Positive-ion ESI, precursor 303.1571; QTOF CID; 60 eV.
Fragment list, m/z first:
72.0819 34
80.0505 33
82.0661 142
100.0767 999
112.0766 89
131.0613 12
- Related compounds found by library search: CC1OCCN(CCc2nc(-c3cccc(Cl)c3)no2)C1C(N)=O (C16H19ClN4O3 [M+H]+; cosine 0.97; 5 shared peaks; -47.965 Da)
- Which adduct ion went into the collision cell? [M+H]+
- Which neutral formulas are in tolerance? C14H18N6O2 (+2.3 ppm), C9H19ClN10 (+5.1 ppm), C18H22O4 (-6.6 ppm), C11H24F2N2O3S (+7.5 ppm), C11H22N6O2S (-8.8 ppm); 31 CHNOPSFCl formulas within 10 ppm
- State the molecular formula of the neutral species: C14H18N6O2
- Annotated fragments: 112.0766 C6H10NO+; 100.0767 C5H10NO+; 82.0661 C5H8N+; 80.0505 C5H6N+; 72.0819 C4H10N+
- Neutral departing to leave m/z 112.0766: C8H9N5O
- Key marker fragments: 100.0767 = methylene-morpholinium
- Report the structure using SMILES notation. CC1OCCN(Cc2nnnn2-c2ccccc2)C1C(N)=O
